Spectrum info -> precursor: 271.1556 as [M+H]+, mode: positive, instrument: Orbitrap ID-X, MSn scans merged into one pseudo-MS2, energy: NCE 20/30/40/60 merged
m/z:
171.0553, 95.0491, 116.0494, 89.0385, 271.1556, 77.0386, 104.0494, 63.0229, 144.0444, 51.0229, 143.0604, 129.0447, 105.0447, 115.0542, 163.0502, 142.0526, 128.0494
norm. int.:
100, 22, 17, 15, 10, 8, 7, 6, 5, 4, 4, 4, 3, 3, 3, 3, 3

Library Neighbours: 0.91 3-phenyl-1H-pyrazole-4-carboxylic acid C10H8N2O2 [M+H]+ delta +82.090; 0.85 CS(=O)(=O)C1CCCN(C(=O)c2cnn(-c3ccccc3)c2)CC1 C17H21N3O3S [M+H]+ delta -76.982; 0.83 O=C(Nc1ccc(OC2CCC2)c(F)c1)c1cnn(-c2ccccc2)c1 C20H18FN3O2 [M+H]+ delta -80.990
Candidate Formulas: C7H20ClFN8 (-0.1 ppm), C15H18N4O (+1.0 ppm), C11H23FO6 (+1.7 ppm), C12H19FN4O2 (-3.3 ppm); 6 CHNOPSFCl formulas within 5 ppm
Formula: C15H18N4O
Smiles: CC1CN(C(=O)c2cnn(-c3ccccc3)c2)CCN1
